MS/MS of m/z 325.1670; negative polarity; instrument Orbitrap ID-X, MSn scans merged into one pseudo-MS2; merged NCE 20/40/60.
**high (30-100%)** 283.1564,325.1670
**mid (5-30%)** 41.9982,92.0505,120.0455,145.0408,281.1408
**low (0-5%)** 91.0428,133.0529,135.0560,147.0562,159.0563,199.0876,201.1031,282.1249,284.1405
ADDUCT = [M-H]-
NEUTRAL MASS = 326.1743
CANDIDATE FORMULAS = C18H22N4O2 (0.0 ppm), C15H26ClF3N2 (+1.9 ppm), C13H22F4N4O (+4.0 ppm), C17H26O6 (+4.1 ppm); 17 CHNOPSFCl formulas within 5 ppm
FORMULA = C18H22N4O2
FRAGMENTS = 283.1564 C16H19N4O-, 281.1408 C16H17N4O-, 145.0408 C8H5N2O-, 120.0455 C7H6NO-, 92.0505 C6H6N-
NEUTRAL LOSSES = C2H2O (ketene) to 283.1564
RDBE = 10
SMILES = CC(=O)Nc1ccc(C(=O)N2CCCC(c3cnn(C)c3)C2)cc1
